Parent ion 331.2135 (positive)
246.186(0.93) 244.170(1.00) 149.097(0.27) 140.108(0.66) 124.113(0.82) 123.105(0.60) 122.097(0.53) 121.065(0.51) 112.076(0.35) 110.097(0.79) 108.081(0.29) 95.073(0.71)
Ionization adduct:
[M+H]+
Molecular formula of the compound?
C18H26N4O2
Which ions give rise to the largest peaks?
246.186 C16H24NO+, 244.170 C16H22NO+, 124.113 C8H14N+
Molecular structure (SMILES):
CCc1cccc(OCCN2CCCC(O)(Cn3ccnn3)C2)c1
Identify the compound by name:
1-[2-(3-ethylphenoxy)ethyl]-3-[(1H-1,2,3-triazol-1-yl)methyl]piperidin-3-ol
MS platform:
Bruker timsTOF Pro 2
Collision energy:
40 eV
Collision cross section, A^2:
180.0
